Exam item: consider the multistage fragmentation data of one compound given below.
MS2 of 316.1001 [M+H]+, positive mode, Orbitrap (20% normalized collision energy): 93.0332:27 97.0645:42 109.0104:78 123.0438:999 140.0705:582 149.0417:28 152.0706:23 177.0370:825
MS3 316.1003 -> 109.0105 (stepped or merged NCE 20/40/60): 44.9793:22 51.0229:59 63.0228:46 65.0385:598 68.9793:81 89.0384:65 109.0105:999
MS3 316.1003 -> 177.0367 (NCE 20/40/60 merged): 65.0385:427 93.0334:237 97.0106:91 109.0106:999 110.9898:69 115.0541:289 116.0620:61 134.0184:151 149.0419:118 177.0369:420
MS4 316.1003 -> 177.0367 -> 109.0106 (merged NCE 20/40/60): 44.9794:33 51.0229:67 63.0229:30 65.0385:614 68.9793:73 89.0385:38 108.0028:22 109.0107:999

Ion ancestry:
C17H18NO3S+ -(C11H13NO3)-> C6H5S+
C17H18NO3S+ -(C7H9NO2)-> C10H9OS+ -(C4H4O)-> C6H5S+
Suggest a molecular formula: C17H17NO3S
In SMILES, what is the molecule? C(NC(=O)c1cc(C)oc1C)C(c1ccsc1)c1ccco1
